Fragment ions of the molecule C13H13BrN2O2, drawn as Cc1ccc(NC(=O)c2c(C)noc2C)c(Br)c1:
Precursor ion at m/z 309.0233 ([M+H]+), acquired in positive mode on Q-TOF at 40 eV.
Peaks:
m/z 82.0287 (I 100) m/z 106.0653 (I 6) m/z 107.0732 (I 7) m/z 124.0397 (I 72) m/z 183.9761 (I 10) m/z 249.0022 (I 2).
